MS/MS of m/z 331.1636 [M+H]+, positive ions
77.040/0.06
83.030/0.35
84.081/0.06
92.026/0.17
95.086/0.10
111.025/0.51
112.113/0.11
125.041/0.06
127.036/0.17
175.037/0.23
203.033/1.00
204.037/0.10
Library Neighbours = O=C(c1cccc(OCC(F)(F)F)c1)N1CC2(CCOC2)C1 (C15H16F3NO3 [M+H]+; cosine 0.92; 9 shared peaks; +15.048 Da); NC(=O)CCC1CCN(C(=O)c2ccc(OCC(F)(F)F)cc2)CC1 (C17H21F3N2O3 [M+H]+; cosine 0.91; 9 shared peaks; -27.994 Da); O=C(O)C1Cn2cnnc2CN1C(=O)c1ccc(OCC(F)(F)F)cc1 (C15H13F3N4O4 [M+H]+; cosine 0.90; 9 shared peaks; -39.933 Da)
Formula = C16H21F3N2O2
Smiles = CC(N)C1CCCCN1C(=O)c1ccc(OCC(F)(F)F)cc1
Instrument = Bruker timsTOF Pro 2
Collision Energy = 60 eV
Ccs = 181.5
